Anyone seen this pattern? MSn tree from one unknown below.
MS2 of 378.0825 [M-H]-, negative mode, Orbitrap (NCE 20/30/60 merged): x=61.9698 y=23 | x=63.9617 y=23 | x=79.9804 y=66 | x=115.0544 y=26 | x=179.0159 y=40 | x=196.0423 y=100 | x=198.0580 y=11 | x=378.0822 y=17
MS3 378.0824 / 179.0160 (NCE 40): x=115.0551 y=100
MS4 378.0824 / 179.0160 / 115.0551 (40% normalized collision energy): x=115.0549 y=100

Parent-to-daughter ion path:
C18H20NO4S2-, minus C9H13NO2S gives C9H7O2S-, minus O2S gives C9H7-
Proposed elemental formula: C18H21NO4S2
Tentative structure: Cc1ccc(CCS(=O)(=O)NC2CS(=O)(=O)Cc3ccccc32)cc1
